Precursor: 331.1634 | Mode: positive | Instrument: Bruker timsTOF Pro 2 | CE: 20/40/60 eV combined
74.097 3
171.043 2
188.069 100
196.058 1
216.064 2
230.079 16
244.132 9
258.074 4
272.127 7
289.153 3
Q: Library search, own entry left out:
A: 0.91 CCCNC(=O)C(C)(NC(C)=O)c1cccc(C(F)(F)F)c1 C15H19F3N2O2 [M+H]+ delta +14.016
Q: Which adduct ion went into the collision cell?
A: [M+H]+
Q: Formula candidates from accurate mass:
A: C16H21F3N2O2 (+1.9 ppm), C10H24ClFN6O3 (-6.4 ppm), C13H22N4O6 (+6.6 ppm), C22H19FN2 (+8.8 ppm); 46 CHNOPSFCl formulas within 10 ppm
Q: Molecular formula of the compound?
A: C16H21F3N2O2
Q: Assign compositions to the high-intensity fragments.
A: 289.153 C14H20F3N2O+; 272.127 C14H17F3NO+; 258.074 C12H11F3NO2+; 244.132 C13H17F3N+; 230.079 C11H11F3NO+; 188.069 C9H9F3N+
Q: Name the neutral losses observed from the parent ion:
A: C2H2O (ketene) to 289.153
Q: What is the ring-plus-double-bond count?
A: 6
Q: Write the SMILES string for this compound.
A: CC(=O)NC(C)(C(=O)NCC(C)C)c1cccc(C(F)(F)F)c1
